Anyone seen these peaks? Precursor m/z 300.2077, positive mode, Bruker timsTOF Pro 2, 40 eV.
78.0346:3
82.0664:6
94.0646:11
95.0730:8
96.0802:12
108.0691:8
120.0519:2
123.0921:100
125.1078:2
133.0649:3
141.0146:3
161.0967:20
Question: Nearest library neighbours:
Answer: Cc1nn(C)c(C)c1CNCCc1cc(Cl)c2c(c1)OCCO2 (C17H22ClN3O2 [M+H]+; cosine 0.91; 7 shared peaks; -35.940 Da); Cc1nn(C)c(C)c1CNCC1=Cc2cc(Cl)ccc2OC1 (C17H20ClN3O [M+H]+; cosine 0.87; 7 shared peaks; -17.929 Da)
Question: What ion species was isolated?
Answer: [M+H]+
Question: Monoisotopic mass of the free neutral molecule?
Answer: 299.1998
Question: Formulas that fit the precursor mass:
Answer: C18H25N3O (+2.2 ppm), C8H26FN9S (-3.9 ppm), C13H25F4N3 (+6.6 ppm), C11H22FN9 (+7.4 ppm), C15H29N3OS (-9.1 ppm); 11 CHNOPSFCl formulas within 10 ppm
Question: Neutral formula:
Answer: C18H25N3O
Question: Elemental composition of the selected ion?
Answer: C18H26N3O+
Question: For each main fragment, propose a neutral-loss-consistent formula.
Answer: 161.0967 C11H13O+, 123.0921 C7H11N2+, 108.0691 C6H8N2+, 95.0730 C6H9N+, 94.0646 C6H8N+
Question: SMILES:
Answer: Cc1nn(C)c(C)c1CNCc1ccc2c(c1)CC(C)(C)O2
